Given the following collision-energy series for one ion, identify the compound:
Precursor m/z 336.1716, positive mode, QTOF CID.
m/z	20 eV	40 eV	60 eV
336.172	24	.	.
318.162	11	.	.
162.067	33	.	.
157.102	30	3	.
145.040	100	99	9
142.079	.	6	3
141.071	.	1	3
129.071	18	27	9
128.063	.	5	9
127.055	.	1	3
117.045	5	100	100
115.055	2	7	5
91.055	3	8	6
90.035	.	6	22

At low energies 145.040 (C8H5N2O+) dominates the spectrum; 117.045 (C7H5N2+) does so at high energies.
{"adduct": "[M+H]+", "fragments": "318.162 C20H20N3O+, 162.067 C8H8N3O+, 157.102 C12H13+, 145.040 C8H5N2O+, 129.071 C10H9+, 117.045 C7H5N2+", "formula": "C20H21N3O2", "smiles": "O=C(NCC1(CO)CC(c2ccccc2)C1)c1cc2cccn2cn1", "name": "N-{[1-(hydroxymethyl)-3-phenylcyclobutyl]methyl}pyrrolo[1,2-c]pyrimidine-3-carboxamide"}
